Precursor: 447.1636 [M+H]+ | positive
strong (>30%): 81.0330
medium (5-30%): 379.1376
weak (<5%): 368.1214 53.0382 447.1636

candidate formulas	C22H21F3N4O3 (-0.6 ppm), C18H25F6N2O2P (+1.2 ppm), C17H19FN10O4 (-2.6 ppm), C19H31ClN4O2S2 (-3.1 ppm), C11H23F5N6O7 (+3.3 ppm); 121 CHNOPSFCl formulas within 5 ppm
formula	C22H21F3N4O3
smiles	O=C(NCc1ccco1)c1cc(C2CCN(C(=O)c3cccc(C(F)(F)F)c3)CC2)[nH]n1
instrument	Orbitrap ID-X
collision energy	NCE 20
